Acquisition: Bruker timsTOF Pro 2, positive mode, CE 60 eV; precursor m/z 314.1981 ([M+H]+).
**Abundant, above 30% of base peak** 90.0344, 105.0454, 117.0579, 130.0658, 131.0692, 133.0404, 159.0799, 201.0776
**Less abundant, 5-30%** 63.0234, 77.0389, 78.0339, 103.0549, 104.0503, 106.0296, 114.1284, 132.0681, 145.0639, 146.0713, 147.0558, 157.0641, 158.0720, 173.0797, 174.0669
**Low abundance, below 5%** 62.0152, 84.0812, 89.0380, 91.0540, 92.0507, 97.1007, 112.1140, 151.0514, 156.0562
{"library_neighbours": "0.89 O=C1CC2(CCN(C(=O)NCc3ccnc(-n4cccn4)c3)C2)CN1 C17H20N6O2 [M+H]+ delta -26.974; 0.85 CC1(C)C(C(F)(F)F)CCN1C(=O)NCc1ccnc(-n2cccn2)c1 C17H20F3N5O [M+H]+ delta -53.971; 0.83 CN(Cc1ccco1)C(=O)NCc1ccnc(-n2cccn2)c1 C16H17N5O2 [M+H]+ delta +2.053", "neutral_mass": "313.1903", "formula": "C17H23N5O", "fragments": "201.0776 C10H9N4O+, 133.0404 C7H5N2O+, 114.1284 C7H16N+, 105.0454 C6H5N2+, 90.0344 C6H4N+", "smiles": "CCC1CCCN(C(=O)NCc2ccnc(-n3cccn3)c2)C1"}
